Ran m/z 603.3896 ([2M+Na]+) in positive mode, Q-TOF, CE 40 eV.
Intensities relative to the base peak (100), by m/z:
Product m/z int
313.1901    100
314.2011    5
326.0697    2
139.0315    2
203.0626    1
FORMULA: C17H26N2O2
GROUPS: lactam; methoxy; tertiary amine; benzene ring
SMILES: COc1ccccc1CN(C)C1CCN(C(C)(C)C)C1=O
